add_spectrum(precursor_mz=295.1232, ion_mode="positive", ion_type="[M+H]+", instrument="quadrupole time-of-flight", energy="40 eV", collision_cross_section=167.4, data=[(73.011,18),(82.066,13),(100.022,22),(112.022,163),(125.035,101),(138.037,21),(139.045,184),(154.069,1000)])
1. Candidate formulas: C11H23N2O3PS (-2.6 ppm), C13H18N4O2S (+3.0 ppm), C8H18F4N4OS (+7.4 ppm); 32 CHNOPSFCl formulas within 10 ppm
2. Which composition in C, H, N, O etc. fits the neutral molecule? C13H18N4O2S
3. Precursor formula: C13H19N4O2S+
4. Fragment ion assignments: 154.069 C8H12NS+; 139.045 C7H9NS+; 125.035 C5H5N2O2+
5. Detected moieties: urea; thiazole
6. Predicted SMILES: CCC(C)(NC(=O)Nc1cc(C)on1)c1nc(C)cs1
